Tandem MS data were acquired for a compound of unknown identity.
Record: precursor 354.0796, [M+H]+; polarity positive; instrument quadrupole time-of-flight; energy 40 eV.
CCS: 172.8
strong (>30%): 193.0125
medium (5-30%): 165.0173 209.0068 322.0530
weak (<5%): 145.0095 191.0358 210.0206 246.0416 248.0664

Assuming [M+H]+, subtracting the adduct gives 354.0796 - 1.0073 = 353.0723 Da for the neutral.
formula_candidates=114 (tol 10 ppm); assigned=C16H16FNO5S; error=-2.8 ppm; rdbe=9
With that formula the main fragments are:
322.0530 C15H13FNO4S+, loss of methanol (CH4O)
209.0068 C10H6FO2S+, loss of C6H11NO3
165.0173 C9H6FS+, loss of C7H11NO5
Candidate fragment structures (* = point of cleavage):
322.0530 *Cc1c(C(=O)N2CCOCC2C(=O)O)sc2cccc(F)c12
209.0068 *OCc1c(C(*)=O)sc2cccc(F)c12
165.0173 *Cc1c(*)sc2cccc(F)c12
Our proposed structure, COCc1c(C(=O)N2CCOCC2C(=O)O)sc2cccc(F)c12, matches the formula C16H16FNO5S.
Mirror-image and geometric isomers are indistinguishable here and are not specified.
